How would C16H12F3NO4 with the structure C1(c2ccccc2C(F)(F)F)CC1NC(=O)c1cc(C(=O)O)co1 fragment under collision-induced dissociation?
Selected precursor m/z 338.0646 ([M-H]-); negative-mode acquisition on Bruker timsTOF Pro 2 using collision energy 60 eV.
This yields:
107.038 (589) C6H5NO-
110.026 (57)
133.045 (156) C9H6F-
140.051 (58) C10H6N-
145.028 (999) C7H4F3-
158.042 (71)
164.052 (82)
208.038 (53) C11H5F3N-
Ion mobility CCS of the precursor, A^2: 186.3
